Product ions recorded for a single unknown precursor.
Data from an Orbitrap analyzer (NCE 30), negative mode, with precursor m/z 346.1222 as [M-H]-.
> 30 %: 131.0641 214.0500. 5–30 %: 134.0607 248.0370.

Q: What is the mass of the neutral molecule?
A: 347.1304
Q: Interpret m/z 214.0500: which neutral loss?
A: C5H12N2S
Q: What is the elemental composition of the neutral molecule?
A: C17H21N3O3S
Q: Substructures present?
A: amide, lactam, ketone, thioether, benzene ring
Q: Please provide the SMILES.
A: CCN=C1SC(CC(=O)Nc2ccc(C(C)=O)cc2)C(=O)N1CC
